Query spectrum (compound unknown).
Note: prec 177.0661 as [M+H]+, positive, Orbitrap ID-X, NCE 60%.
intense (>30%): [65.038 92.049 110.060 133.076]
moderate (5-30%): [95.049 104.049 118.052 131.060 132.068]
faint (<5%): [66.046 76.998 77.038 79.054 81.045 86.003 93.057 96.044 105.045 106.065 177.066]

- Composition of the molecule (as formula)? C9H8N2O2
- Deduced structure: Cc1ccc2ncc(C(=O)O)n2c1
